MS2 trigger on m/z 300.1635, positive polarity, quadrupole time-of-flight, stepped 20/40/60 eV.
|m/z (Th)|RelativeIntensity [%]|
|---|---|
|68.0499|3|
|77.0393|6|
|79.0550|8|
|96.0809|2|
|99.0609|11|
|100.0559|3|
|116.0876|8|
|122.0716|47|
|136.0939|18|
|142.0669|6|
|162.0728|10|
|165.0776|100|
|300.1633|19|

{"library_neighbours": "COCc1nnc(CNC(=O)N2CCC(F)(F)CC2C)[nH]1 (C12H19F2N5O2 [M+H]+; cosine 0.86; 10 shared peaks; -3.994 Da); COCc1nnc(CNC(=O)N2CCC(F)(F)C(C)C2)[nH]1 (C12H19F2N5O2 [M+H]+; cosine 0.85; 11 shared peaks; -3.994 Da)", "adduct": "[M+H]+", "formula": "C13H19F2N5O", "smiles": "CC1CN(C(=O)NCc2nc(C3CC3)n[nH]2)CCC1(F)F"}
